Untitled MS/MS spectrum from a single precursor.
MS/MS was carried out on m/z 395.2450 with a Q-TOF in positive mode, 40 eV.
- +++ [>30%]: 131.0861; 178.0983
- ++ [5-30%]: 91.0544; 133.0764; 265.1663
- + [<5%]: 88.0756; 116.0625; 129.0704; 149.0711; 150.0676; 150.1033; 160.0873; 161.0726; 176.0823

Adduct [M+H]+ -> M = 395.2450 - 1.0073 = 394.2377 Da
Of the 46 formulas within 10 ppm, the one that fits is C23H30N4O2 (+2.1 ppm, RDBE 11).
How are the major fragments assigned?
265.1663 C13H21N4O2+, loss of C10H10
178.0983 C9H12N3O+, loss of C14H19NO
161.0726 C9H9N2O+, loss of C14H22N2O
133.0764 C8H9N2+, loss of C15H22N2O2
131.0861 C10H11+, loss of C13H20N4O2
91.0544 C7H7+, loss of C16H24N4O2; benzyl/tropylium
With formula C23H30N4O2, the structure that explains the spectrum is c1cccc2c1C(N1CCCC(c3n[nH]cc3C(=O)N3CCOCC3)C1)CCC2.
